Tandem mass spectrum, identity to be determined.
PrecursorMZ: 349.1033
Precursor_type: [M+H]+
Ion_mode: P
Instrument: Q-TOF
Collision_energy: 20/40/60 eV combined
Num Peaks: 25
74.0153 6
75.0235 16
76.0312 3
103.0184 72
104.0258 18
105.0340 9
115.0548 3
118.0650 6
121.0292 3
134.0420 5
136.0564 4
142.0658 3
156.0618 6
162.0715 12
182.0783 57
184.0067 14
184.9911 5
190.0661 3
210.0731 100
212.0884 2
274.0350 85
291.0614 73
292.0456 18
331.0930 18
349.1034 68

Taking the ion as [M+H]+, the neutral mass is 349.1033 - 1.0073 = 348.0960 Da.
107 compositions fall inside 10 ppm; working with C14H18F2N2O4S (+1.4 ppm; RDBE 6).
Subformula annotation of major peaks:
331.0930 C14H17F2N2O3S+, loss of water (H2O)
291.0614 C11H13F2N2O3S+, loss of C3H6O
274.0350 C11H10F2NO3S+, loss of C3H9NO
210.0731 C11H10F2NO+, loss of C3H9NO3S
182.0783 C10H10F2N+, loss of C4H9NO4S
104.0258 C7H4O+, loss of C7H15F2N2O3S
75.0235 C6H3+, loss of C8H16F2N2O4S
Suggested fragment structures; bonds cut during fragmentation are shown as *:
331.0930 *CC(C)NS(=O)(=O)c1ccc(C(=O)N2CC(F)C(F)C2)cc1
291.0614 *NS(=O)(=O)c1ccc(C(=O)N2CC(F)C(F)C2)cc1
274.0350 *S(=O)(=O)c1ccc(C(=O)N2CC(F)C(F)C2)cc1
210.0731 *c1ccc(C(=O)N2CC(F)C(F)C2)cc1
Here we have 4-[(3R,4S)-3,4-difluoropyrrolidine-1-carbonyl]-N-(1-hydroxypropan-2-yl)benzene-1-sulfonamide, C14H18F2N2O4S, whose SMILES is CC(CO)NS(=O)(=O)c1ccc(C(=O)N2CC(F)C(F)C2)cc1.
